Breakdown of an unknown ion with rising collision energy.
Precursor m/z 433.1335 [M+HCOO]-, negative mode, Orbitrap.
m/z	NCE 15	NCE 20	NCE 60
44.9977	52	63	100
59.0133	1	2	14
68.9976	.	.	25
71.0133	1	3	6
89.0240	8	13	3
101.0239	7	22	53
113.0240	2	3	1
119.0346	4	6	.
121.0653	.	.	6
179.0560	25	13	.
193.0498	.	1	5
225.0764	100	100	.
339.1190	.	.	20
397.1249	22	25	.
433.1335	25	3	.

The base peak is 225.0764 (C11H13O5-) when the collision energy is low and 44.9977 (CHO2-) when it is high.
Q: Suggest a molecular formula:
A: C17H24O10
Q: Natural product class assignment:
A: Terpenoids > Monoterpenoids
Q: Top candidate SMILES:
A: OC1C(OC2OC=C(C(=O)OC)C3C(=O)CC(C)C23)OC(CO)C(O)C1O
Q: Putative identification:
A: Verbenalin
Q: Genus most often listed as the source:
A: Verbena
